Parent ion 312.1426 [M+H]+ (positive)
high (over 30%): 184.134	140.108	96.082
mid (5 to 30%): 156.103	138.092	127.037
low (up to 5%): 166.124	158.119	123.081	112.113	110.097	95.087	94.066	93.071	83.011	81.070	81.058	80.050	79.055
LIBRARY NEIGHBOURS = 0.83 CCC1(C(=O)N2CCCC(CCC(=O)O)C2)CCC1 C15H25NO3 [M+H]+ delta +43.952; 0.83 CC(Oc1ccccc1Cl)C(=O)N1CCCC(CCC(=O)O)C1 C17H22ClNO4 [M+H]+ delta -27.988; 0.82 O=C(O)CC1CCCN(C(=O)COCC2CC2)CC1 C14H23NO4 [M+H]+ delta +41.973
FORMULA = C13H20F3NO4
FRAGMENTS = 184.134 C10H18NO2+; 140.108 C8H14NO+; 96.082 C6H10N+
SMILES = CC(OCC(F)(F)F)C(=O)N1CCCC(CCC(=O)O)C1
NAME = 3-{1-[2-(2,2,2-trifluoroethoxy)propanoyl]piperidin-3-yl}propanoic acid
INSTRUMENT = Bruker timsTOF Pro 2
COLLISION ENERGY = 40 eV
CCS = 161.5
